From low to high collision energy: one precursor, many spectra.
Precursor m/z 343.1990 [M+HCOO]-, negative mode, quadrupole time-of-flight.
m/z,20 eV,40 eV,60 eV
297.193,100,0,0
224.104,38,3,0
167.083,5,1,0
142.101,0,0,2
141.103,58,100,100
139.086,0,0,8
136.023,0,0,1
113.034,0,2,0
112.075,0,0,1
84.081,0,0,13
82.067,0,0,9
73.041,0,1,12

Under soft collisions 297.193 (C14H25N4O3-) leads; under hard collisions 141.103 (C7H13N2O-) leads.
Peak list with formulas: 297.193 C14H25N4O3-, 224.104 C10H14N3O3-, 141.103 C7H13N2O-, 84.081 C5H10N-, 73.041 C2H5N2O-. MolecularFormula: C14H26N4O3. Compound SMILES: CCN(CC)C(=O)CNC(=O)NCC(=O)NC1CCCC1.
